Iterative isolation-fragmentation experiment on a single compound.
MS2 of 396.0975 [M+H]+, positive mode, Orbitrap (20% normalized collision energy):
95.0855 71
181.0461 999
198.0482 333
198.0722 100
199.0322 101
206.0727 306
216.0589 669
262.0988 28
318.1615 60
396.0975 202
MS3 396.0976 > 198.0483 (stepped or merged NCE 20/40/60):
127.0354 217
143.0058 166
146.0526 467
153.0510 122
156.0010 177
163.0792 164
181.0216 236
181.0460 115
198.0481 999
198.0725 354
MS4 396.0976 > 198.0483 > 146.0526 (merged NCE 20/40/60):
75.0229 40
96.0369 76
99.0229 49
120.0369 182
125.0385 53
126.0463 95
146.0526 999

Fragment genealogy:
C20H18ClF3NO2+ -(C10H8F2O2)-> C10H10ClFN+ -(ClH3N)-> C10H7F+
1. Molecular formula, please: C20H17ClF3NO2
2. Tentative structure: O=C(NC1CCOC1c1ccc(Cl)c(F)c1)C1CC1c1c(F)cccc1F
